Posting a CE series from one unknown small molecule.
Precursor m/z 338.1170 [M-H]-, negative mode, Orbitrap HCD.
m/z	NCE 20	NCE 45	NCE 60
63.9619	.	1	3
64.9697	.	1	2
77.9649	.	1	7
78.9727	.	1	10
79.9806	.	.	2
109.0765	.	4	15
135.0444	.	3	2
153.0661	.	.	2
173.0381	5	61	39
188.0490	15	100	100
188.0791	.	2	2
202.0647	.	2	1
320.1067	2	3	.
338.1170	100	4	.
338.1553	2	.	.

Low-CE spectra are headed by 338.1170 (C15H20N3O4S-); high-CE spectra are headed by 188.0490 (C6H10N3O2S-).
Fragments: 188.0490 C6H10N3O2S-, 173.0381 C6H9N2O2S-, 109.0765 C6H9N2-, 78.9727 HNO2S-
Formula: C15H21N3O4S
Smiles: Cc1nn(C)c(C)c1S(=O)(=O)NCC1(O)CCCc2occc21
